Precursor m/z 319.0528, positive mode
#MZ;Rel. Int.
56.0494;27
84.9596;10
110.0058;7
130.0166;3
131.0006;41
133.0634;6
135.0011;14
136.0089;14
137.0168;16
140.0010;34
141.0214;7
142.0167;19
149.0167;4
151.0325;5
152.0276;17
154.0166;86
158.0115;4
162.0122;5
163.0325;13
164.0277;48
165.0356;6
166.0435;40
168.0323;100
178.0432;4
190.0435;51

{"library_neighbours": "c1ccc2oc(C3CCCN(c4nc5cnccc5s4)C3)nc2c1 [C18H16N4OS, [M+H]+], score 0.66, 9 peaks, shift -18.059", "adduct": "[M+H]+", "candidate_formulas": "C13H11ClN6S (+0.3 ppm), C11H13ClFN4O2P (+2.1 ppm), C10H9ClF2N6O2 (+3.7 ppm); 43 CHNOPSFCl formulas within 5 ppm", "formula": "C13H11ClN6S", "precursor_ion": "C13H12ClN6S+", "smiles": "Clc1cnc(NC2CN(c3ncnc4ccsc34)C2)nc1", "instrument": "Orbitrap ID-X", "collision_energy": "60% (normalized)"}
